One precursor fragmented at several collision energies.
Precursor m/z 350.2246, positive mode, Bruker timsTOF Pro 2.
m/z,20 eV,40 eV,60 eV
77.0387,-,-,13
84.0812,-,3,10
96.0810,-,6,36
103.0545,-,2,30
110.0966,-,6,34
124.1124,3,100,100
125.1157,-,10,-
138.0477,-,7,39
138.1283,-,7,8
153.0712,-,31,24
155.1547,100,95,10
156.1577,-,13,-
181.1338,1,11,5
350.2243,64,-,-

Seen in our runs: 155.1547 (C9H19N2+) tops the low-energy scan, 124.1124 (C8H14N+) tops the high-energy scan.
Adduct	[M+H]+
Fragments	181.1338 C10H17N2O+, 155.1547 C9H19N2+, 153.0712 C9H10FO+, 124.1124 C8H14N+, 110.0966 C7H12N+, 103.0545 C8H7+, 96.0810 C6H10N+, 84.0812 C5H10N+
Formula	C19H28FN3O2
Smiles	COc1ccc(F)cc1C(C)NC(=O)N1CCCC1C1CCCN1C
